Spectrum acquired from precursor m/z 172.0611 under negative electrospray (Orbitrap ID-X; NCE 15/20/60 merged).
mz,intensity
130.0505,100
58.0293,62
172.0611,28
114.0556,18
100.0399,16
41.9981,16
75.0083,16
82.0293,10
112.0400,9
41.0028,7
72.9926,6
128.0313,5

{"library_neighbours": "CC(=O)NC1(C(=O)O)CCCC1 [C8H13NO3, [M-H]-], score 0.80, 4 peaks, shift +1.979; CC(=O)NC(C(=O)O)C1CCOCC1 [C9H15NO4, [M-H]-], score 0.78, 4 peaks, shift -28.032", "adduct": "[M-H]-", "neutral_mass": "173.0688", "candidate_formulas": "C7H11NO4 (-2.5 ppm)", "formula": "C7H11NO4", "neutral_losses": "C2H2O (ketene) to 130.0505, C2H4O2 (acetic acid) to 112.0400", "diagnostic_ions": "41.9981 = cyanate", "smiles": "CC(=O)N1CC(OCC(=O)O)C1"}
